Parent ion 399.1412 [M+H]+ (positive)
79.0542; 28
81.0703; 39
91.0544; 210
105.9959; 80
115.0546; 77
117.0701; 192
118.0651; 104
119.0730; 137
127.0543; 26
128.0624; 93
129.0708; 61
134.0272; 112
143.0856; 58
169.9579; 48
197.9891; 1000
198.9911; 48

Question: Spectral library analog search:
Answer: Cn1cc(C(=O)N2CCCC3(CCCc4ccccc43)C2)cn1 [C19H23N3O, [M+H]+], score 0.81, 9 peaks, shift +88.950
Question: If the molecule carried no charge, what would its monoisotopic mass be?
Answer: 398.1334
Question: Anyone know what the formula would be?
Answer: C18H26N2O4S2
Question: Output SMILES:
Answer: O=S1(=O)CCN(S(=O)(=O)N2CC3(CCCCC3)C2c2ccccc2)CC1
Question: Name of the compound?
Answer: 4-({1-phenyl-2-azaspiro[3.5]nonan-2-yl}sulfonyl)-1lambda6-thiomorpholine-1,1-dione
Question: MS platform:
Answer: Bruker timsTOF Pro 2
Question: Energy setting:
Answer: 60 eV
Question: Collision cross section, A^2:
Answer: 190.0
